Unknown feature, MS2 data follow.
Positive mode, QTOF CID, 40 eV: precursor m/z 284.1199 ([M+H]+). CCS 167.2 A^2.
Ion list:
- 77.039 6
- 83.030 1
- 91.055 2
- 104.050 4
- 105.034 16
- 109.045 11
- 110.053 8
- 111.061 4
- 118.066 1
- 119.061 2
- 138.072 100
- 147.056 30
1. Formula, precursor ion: C16H15FN3O+
2. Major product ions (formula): 147.056 C8H7N2O+, 138.072 C8H9FN+, 111.061 C7H8F+, 110.053 C7H7F+, 109.045 C7H6F+
3. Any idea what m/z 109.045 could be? C7H6F+
4. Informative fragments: 109.045 = fluorobenzyl
5. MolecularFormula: C16H14FN3O
6. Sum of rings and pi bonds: 11
7. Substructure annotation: aniline nitrogen; benzene ring; aryl fluoride
8. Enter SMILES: Cc1ccc(NCc2nnc(-c3ccccc3)o2)cc1F
